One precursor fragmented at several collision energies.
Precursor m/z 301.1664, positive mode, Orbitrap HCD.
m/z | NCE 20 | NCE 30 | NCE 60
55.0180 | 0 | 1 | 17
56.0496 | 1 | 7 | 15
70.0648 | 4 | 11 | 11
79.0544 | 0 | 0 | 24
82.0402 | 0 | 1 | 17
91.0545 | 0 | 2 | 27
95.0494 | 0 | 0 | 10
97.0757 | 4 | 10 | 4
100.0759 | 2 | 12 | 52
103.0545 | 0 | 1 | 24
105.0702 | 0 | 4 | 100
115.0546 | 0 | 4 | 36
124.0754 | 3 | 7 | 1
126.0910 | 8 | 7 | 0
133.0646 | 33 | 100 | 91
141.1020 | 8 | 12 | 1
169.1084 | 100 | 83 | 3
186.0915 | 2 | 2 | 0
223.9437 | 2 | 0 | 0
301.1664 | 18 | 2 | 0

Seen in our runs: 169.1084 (C7H13N4O+) tops the low-energy scan, 105.0702 (C8H9+) tops the high-energy scan.
1. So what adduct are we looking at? [M+H]+
2. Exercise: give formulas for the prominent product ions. 169.1084 C7H13N4O+; 133.0646 C9H9O+; 115.0546 C9H7+; 105.0702 C8H9+; 103.0545 C8H7+; 100.0759 C5H10NO+; 91.0545 C7H7+; 82.0402 C3H4N3+
3. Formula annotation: C16H20N4O2
4. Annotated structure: OC1c2ccccc2CC1n1cc(CN2CCOCC2)nn1
